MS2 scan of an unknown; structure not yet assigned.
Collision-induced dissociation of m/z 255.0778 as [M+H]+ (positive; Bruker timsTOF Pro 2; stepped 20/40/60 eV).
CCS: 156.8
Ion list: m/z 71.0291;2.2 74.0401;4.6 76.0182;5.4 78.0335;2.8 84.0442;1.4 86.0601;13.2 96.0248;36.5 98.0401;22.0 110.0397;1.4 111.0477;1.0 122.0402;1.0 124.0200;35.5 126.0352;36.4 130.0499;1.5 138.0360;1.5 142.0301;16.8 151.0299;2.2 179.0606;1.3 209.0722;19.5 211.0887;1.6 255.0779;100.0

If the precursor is [M+H]+, then M = 255.0778 - 1.0073 = 254.0705 Da.
25 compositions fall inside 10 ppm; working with C11H11FN2O4 (+0.9 ppm; RDBE 7).
With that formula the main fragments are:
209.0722 C10H10FN2O2+, loss of formic acid (or H2O + CO) (CH2O2)
126.0352 C6H5FNO+, loss of C5H7NO3
124.0200 C6H3FNO+, loss of C5H9NO3
98.0401 C5H5FN+, loss of C6H7NO4
96.0248 C5H3FN+, loss of C6H9NO4
86.0601 C4H8NO+, loss of C7H4FNO3
76.0182 C5H2N+, loss of C6H10FNO4
Structure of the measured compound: 4-(5-fluoropyridine-3-carbonyl)morpholine-3-carboxylic acid, C11H11FN2O4, O=C(O)C1COCCN1C(=O)c1cncc(F)c1.
